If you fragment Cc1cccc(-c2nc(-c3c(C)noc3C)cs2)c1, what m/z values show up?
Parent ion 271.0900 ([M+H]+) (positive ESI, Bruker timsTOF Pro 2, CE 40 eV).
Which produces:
large [30-100%] | 118.0656, 202.0696, 241.0439 [C13H9N2OS+]
medium [5-30%] | 70.9953, 85.0109, 91.0544 [C7H7+], 94.9954, 110.0603, 112.0222, 113.0058, 135.0270, 154.0328, 188.0538, 214.0586 [C12H10N2S+], 227.0640 [C13H11N2S+], 229.0801 [C13H13N2S+]
Ion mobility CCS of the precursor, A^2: 164.5
